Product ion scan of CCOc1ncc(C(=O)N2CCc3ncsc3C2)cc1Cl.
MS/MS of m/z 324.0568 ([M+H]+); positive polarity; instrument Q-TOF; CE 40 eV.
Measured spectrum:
m/z 85.011; 3 | 97.011; 12 [C5H5S+] | 112.022; 100 [C5H6NS+] | 124.022; 13 [C6H6NS+] | 127.990; 6 [C5H3ClNO+] | 139.033; 13 [C6H7N2S+] | 141.049; 7 [C6H9N2S+] | 155.985; 55 [C6H3ClNO2+] | 158.001; 8 [C6H5ClNO2+] | 184.016; 14 [C8H7ClNO2+] | 185.012; 16 [C7H6ClN2O2+] | 296.026; 31 [C12H11ClN3O2S+] | 324.058; 8 [C14H15ClN3O2S+].
